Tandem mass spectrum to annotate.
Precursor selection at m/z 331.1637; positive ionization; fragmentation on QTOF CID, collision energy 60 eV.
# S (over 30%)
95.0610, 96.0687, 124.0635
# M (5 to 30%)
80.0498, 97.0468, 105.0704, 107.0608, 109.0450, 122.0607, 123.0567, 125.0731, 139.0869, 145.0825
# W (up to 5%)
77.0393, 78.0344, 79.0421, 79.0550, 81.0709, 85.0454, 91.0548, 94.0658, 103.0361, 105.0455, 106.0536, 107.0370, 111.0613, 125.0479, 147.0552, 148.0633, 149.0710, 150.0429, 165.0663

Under [M+H]+, neutral M equals 331.1637 - 1.0073 = 330.1564 Da.
45 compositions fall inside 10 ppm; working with C16H21F3N2O2 (+2.8 ppm; RDBE 6).
Assigned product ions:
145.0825 C8H11F2+, loss of C8H11FN2O2
139.0869 C7H11N2O+, loss of C9H11F3O
124.0635 C6H8N2O+, loss of C10H14F3O
109.0450 C7H6F+, loss of C9H16F2N2O2
107.0608 C6H7N2+, loss of C10H15F3O2
96.0687 C5H8N2+, loss of C11H14F3O2
80.0498 C5H6N+, loss of C11H16F3NO2
Likely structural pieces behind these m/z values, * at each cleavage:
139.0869 *Nc1ccc(OC)nc1C
107.0608 *Nc1ccc(*)nc1C
Record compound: N-(6-methoxy-2-methylpyridin-3-yl)-2-[4-(trifluoromethyl)cyclohexyl]acetamide [C16H21F3N2O2] COc1ccc(NC(=O)CC2CCC(C(F)(F)F)CC2)c(C)n1
